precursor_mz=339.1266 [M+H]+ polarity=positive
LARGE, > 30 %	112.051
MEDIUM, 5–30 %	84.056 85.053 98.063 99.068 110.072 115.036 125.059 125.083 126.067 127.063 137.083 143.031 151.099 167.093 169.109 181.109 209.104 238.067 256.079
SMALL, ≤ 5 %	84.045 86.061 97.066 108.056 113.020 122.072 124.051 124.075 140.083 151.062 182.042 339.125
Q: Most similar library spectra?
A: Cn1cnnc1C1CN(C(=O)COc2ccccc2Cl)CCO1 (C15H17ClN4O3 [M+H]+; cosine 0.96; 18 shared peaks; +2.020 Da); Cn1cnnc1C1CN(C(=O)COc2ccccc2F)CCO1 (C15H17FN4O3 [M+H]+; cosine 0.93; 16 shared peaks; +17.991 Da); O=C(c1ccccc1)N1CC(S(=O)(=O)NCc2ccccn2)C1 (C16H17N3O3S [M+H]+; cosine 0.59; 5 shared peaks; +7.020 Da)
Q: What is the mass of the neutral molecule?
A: 338.1190
Q: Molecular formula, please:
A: C15H16F2N4O3
Q: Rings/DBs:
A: 9
Q: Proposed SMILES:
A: Cn1cnnc1C1CN(C(=O)COc2ccc(F)c(F)c2)CCO1
Q: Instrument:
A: Bruker timsTOF Pro 2
Q: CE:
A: 40 eV
Q: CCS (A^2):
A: 167.8
